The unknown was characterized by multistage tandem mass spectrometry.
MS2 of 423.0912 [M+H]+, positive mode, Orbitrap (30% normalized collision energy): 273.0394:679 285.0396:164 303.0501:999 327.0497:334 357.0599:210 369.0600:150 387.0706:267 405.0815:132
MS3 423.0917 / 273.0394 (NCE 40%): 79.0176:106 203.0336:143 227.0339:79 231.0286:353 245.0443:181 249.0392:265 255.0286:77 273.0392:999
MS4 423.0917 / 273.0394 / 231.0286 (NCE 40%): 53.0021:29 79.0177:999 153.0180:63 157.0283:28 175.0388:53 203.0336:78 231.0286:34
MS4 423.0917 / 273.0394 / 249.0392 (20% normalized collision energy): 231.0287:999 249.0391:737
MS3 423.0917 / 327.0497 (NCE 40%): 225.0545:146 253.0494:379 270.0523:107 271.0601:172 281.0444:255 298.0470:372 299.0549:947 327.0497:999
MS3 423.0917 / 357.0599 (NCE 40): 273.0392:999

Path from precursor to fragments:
C19H19O11+, minus C5H10O5 gives C14H9O6+, minus C2H2O gives C12H7O5+
C19H19O11+, minus C5H10O5 gives C14H9O6+, minus C2 gives C12H9O6+
C19H19O11+, minus C2H8O4 gives C17H11O7+
C19H19O11+, minus CH6O3 gives C18H13O8+
Molecular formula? C19H18O11. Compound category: Benzopyrans / 1-benzopyrans. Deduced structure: O=c1c2cc(O)c(O)cc2oc2c(C3OC(CO)C(O)C(O)C3O)c(O)cc(O)c12. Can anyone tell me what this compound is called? Isomangiferin.
